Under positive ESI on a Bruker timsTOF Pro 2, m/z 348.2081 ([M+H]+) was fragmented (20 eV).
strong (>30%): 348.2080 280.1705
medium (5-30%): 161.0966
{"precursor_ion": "C22H26N3O+", "formula": "C22H25N3O", "rdbe": "12", "smiles": "CC(C)(C)c1ccc(C(=O)NCc2ccc(Cn3ccnc3)cc2)cc1", "name": "4-tert-butyl-N-({4-[(1H-imidazol-1-yl)methyl]phenyl}methyl)benzamide"}
